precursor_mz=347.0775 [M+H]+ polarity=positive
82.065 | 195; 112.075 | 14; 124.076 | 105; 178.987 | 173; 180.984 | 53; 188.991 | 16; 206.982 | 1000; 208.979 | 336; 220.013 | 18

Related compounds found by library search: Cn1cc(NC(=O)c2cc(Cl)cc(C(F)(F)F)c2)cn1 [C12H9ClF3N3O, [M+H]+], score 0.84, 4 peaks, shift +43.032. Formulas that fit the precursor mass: C16H18ClF2O2P (+0.4 ppm), C15H14ClF3N2O2 (+1.8 ppm), C12H18ClF3N2O2S (-7.9 ppm); 115 CHNOPSFCl formulas within 10 ppm. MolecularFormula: C15H14ClF3N2O2. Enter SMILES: n1oc(C)c(CCNC(=O)c2ccc(Cl)c(C(F)(F)F)c2)c1C. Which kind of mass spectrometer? Bruker timsTOF Pro 2. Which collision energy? 40 eV. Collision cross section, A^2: 176.3.
